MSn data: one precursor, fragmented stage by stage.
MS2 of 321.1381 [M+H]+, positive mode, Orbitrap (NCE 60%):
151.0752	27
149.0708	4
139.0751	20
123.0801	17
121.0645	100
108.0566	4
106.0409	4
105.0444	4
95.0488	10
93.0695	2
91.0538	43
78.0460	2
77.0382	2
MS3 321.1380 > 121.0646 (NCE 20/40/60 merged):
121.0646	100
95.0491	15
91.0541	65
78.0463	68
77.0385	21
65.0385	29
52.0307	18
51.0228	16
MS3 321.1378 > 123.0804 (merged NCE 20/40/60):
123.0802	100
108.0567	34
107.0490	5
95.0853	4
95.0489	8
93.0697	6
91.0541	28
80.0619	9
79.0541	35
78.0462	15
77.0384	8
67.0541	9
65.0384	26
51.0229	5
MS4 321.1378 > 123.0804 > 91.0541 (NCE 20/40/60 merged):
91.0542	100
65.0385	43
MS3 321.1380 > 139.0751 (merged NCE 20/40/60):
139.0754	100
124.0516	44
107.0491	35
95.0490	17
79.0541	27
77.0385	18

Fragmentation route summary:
C15H21N4O2S+ -(C7H12N4OS)-> C8H9O+
C15H21N4O2S+ -(C7H10N4OS)-> C8H11O+ -(CH4O)-> C7H7+
C15H21N4O2S+ -(C7H10N4S)-> C8H11O2+
1. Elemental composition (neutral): C15H20N4O2S
2. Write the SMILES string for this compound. N1(c2nncs2)CCN(Cc2cc(OC)ccc2OC)CC1
